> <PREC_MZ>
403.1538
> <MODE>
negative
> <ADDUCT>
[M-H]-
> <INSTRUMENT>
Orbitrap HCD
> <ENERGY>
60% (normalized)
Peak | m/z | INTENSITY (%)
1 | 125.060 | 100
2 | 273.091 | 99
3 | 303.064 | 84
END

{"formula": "C25H24O5", "smiles": "CCC(C)C(=O)c1c2c(c3oc(=O)cc(-c4ccccc4)c3c1O)C=CC(C)(C)O2", "name": "MAB5", "main_genus": "Mammea"}
